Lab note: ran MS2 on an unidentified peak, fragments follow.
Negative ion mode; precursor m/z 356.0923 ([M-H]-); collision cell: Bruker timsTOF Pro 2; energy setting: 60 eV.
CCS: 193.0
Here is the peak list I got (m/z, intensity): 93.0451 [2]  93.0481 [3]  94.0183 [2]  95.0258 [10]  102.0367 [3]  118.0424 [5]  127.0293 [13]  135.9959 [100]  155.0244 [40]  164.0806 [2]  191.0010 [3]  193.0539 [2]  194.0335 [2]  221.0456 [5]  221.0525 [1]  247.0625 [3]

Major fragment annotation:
221.0456 C12H5N4O-, 191.0010 C9H4ClN2O-, 155.0244 C9H3N2O-, 135.9959 C7H3ClN-, 127.0293 C8H3N2-
Assign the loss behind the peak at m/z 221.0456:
C5H10ClNO
Empirical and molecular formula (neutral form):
C17H16ClN5O2
IHD?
12
What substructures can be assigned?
amide; aniline nitrogen; nitrile; benzene ring; morpholine; pyrimidine; aryl chloride
Compound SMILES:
N#Cc1ccc(CNC(=O)c2cc(N3CCOCC3)ncn2)cc1Cl
Name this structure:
N-[(3-chloro-4-cyanophenyl)methyl]-6-(morpholin-4-yl)pyrimidine-4-carboxamide
